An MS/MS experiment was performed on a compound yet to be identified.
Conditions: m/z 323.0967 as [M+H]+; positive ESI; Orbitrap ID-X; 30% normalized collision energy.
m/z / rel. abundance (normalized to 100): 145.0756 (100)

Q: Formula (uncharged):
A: C17H14N4OS
Q: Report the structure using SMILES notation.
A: Cn1c(CSc2nc(=O)c3ccccc3[nH]2)nc2ccccc21
